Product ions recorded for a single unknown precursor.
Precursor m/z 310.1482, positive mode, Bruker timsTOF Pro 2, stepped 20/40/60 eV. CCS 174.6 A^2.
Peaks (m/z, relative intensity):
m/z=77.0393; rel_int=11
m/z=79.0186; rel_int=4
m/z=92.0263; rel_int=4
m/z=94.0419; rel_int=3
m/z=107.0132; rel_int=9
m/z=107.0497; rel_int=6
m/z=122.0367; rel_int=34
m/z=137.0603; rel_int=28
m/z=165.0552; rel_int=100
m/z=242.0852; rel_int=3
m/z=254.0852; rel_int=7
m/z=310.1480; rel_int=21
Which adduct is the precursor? [M+H]+. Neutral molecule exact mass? 309.1399. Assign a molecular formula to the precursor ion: C16H24NO3S+. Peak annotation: 165.0552 C9H9O3+, 137.0603 C8H9O2+, 122.0367 C7H6O2+. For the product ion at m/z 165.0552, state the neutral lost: C7H15NS. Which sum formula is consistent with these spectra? C16H23NO3S. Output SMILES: CC1(C)CCN(C(=O)c2cc(OC)cc(OC)c2)CCS1. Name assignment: 4-(3,5-dimethoxybenzoyl)-7,7-dimethyl-1,4-thiazepane.
